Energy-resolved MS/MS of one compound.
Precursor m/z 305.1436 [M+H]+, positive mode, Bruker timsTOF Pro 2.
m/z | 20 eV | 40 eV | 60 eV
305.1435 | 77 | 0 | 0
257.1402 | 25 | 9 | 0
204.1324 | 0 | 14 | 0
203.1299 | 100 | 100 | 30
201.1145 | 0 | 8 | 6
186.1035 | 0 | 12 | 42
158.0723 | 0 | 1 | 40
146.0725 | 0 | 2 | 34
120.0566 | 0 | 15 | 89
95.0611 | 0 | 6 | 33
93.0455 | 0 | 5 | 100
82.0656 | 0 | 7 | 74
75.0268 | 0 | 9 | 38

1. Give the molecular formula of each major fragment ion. 257.1402 C14H17N4O+, 203.1299 C11H15N4+, 186.1035 C11H12N3+, 158.0723 C9H8N3+, 146.0725 C8H8N3+, 120.0566 C6H6N3+, 82.0656 C5H8N+, 75.0268 C3H7S+
2. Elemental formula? C15H20N4OS
3. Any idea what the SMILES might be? CSCCC(=O)N1CCC(c2nnc3ccccn23)CC1
4. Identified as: 3-(methylsulfanyl)-1-(4-{[1,2,4]triazolo[4,3-a]pyridin-3-yl}piperidin-1-yl)propan-1-one
